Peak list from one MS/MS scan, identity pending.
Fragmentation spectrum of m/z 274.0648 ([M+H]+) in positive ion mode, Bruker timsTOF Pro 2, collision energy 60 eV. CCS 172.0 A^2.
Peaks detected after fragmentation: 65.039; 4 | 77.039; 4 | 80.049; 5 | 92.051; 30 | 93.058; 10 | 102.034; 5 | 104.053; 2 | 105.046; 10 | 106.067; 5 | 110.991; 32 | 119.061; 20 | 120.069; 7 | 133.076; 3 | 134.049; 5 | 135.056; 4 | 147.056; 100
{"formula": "C13H11N3O2S", "smiles": "O=C(NCc1ccc2[nH]c(=O)[nH]c2c1)c1cccs1"}
